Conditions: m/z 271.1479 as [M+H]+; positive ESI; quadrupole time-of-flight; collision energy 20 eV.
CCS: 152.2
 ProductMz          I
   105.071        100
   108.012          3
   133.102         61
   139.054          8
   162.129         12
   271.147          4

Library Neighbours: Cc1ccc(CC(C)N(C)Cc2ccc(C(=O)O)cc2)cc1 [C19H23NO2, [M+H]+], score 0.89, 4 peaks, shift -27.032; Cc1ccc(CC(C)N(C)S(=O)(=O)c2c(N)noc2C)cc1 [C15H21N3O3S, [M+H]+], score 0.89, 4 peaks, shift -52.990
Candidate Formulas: C13H22N2O2S (+1.6 ppm), C10H23FN2O3S (-2.7 ppm), C9H22N2O7 (-7.7 ppm), C13H19FN2O3 (+9.8 ppm); 17 CHNOPSFCl formulas within 10 ppm
Formula: C13H22N2O2S
Fragments: 162.129 C11H16N+; 133.102 C10H13+; 108.012 C2H6NO2S+; 105.071 C8H9+
Groups: sulfonamide, benzene ring
Smiles: Cc1ccc(CC(C)N(C)S(=O)(=O)N(C)C)cc1
